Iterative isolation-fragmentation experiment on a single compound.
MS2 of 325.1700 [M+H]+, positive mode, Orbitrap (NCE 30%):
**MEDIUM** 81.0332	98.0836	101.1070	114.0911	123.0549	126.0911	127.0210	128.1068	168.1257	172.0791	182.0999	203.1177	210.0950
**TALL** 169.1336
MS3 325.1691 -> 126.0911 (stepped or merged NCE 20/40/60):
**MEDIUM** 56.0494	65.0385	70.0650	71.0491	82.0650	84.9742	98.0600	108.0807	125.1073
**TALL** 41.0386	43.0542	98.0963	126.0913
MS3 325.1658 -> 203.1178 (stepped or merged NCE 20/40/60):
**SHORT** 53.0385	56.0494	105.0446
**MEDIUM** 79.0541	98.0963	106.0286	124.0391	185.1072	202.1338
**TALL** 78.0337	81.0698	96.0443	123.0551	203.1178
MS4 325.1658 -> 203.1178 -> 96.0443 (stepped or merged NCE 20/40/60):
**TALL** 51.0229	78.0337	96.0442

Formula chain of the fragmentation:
C15H25N4O2S+ -(C8H13N3OS)-> C7H12NO+
1. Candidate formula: C15H24N4O2S
2. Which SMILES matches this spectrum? C1CCN(C(=O)c2snnc2CCC)CCN1C1CCOC1
